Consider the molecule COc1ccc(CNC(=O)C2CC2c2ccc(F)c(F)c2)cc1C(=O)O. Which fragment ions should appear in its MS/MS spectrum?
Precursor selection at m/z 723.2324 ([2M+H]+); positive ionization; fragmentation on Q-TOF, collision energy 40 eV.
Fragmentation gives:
344.1097 / 100% C19H16F2NO3+, 165.0553 / 85%, 153.0552 / 17%, 135.0444 / 11% C8H7O2+, 181.0458 / 8% C10H7F2O+, 210.0729 / 3% C11H10F2NO+
